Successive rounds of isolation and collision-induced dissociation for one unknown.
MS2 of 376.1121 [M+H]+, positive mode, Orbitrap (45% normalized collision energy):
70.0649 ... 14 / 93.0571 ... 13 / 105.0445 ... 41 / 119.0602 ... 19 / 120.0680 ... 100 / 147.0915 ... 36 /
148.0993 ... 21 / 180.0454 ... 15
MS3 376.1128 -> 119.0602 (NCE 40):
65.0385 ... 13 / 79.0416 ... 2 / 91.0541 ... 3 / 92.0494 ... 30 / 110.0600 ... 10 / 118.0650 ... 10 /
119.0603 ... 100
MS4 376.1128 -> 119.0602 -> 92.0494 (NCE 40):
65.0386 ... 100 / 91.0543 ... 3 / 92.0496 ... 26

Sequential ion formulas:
C18H19FN3O3S+ -(C11H12FNO3S)-> C7H7N2+ -(CHN)-> C6H6N+
What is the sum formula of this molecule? C18H18FN3O3S
Can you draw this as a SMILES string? O=C1CCc2cc(S(=O)(=O)N3CCCC3c3cccnc3)c(F)cc2N1
